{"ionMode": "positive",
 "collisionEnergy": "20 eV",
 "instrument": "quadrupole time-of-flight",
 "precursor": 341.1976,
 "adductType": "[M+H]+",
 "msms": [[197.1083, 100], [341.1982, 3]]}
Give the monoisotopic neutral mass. 340.1899. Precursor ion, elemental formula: C19H25N4O2+. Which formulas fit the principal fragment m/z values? 197.1083 C13H13N2+. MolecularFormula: C19H24N4O2. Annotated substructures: amide, methoxy, tertiary amine, aniline nitrogen, benzene ring, pyridine, pyrrolidine. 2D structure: COC1CC(C(N)=O)N(Cc2ccc(N(C)c3ccccc3)nc2)C1.
